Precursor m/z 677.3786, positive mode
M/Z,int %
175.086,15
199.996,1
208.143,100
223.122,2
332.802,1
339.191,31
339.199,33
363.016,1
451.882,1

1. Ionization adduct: [2M+H]+
2. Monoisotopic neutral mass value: 338.1855
3. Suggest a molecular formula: C18H22N6O
4. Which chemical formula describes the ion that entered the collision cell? C36H45N12O2+
5. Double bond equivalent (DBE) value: 11
6. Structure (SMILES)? CCN1C(=O)CCC(CNc2cc(C#N)ccn2)C1c1cnn(C)c1
7. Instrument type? Bruker timsTOF Pro 2
8. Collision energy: 40 eV
9. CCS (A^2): 265.6
